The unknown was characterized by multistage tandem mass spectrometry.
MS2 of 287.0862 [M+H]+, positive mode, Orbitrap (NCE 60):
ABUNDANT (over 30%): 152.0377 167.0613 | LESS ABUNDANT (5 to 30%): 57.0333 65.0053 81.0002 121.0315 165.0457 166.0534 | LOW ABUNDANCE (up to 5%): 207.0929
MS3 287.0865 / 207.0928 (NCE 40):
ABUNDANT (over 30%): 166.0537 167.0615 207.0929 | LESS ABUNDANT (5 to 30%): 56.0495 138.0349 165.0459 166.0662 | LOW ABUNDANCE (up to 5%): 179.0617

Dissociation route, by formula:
C12H16FN2O3S+, minus CH4O2S gives C11H12FN2O+
1. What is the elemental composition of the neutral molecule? C12H15FN2O3S
2. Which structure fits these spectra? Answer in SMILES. CC(CS(C)(=O)=O)N(C)c1nc2c(F)cccc2o1
3. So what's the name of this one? 4-fluoro-N-(1-methanesulfonylpropan-2-yl)-N-methyl-1,3-benzoxazol-2-amine
